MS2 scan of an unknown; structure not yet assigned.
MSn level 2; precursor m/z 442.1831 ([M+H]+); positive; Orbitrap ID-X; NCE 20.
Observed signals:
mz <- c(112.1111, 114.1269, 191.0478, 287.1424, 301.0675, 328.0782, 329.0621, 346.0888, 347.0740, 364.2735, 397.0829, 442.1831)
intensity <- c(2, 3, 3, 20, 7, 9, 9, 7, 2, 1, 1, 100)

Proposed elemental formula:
C20H31N3O4S2
SMILES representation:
c1(C(=O)N(C)C)csc(S(=O)(=O)N2CCC(C(=O)NC3CCC(C)CC3)CC2)c1
Identified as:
1-{[4-(DIMETHYLCARBAMOYL)THIOPHEN-2-YL]SULFONYL}-N-(4-METHYLCYCLOHEXYL)PIPERIDINE-4-CARBOXAMIDE
